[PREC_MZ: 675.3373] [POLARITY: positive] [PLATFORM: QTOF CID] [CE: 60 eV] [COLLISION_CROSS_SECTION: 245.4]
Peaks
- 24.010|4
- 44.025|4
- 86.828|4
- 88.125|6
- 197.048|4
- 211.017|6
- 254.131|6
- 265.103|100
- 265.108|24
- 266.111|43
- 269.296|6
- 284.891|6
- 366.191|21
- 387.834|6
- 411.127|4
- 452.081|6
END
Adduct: [2M+Na]+
Neutral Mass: 326.1743
Formula: C18H22N4O2
Fragments: 265.108 C15H13N4O+, 254.131 C15H16N3O+
Smiles: CN(CC(N)=O)C(=O)c1nc(-c2ccccc2)n2c1CCCCC2
